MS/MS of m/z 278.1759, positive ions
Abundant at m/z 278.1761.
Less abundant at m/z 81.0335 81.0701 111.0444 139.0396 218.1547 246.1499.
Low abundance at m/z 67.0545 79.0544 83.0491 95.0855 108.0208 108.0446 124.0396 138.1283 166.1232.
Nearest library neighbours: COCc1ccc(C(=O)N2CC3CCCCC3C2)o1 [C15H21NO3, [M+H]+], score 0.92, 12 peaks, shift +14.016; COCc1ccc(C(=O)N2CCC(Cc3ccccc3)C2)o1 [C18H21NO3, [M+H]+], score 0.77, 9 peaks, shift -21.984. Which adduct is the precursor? [M+H]+. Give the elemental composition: C16H23NO3. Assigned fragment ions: 139.0396 C7H7O3+; 111.0444 C6H7O2+; 81.0335 C5H5O+. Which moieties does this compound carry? amide; methoxy; pyrrolidine; furan. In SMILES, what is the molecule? COCc1ccc(C(=O)N2CCC3(CCCCC3)C2)o1. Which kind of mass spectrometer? Bruker timsTOF Pro 2. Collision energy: 20/40/60 eV combined. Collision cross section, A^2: 168.5.
